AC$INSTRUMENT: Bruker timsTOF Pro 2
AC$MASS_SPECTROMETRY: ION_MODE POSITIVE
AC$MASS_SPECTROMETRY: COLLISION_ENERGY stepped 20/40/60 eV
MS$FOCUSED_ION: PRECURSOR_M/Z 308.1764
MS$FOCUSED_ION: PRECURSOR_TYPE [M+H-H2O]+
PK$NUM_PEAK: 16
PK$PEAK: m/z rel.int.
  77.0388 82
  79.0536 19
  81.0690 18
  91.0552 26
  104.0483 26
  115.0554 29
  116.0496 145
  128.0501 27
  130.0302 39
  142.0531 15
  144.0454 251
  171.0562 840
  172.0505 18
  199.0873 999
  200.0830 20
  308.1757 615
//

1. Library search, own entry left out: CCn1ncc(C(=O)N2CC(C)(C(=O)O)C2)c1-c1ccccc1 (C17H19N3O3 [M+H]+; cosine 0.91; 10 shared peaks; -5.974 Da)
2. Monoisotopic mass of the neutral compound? 325.1790
3. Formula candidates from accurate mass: C16H24FN3O3 (-1.5 ppm), C19H23N3O2 (+2.0 ppm), C9H21F2N9O2 (+3.3 ppm); 27 CHNOPSFCl formulas within 10 ppm
4. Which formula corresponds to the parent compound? C19H23N3O2
5. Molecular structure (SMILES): C1CC1C1(O)CCN(C(=O)c2cnn(CC)c2-c2ccccc2)C1
